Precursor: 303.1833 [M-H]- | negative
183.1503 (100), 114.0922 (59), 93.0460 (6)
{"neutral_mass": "304.1899", "formula": "C16H24N4O2", "smiles": "CC(C)CNC(=O)C1CCCN(C(=O)Nc2ccncc2)C1", "instrument": "Bruker timsTOF Pro 2", "collision_energy": "40 eV", "ccs": "171.7"}
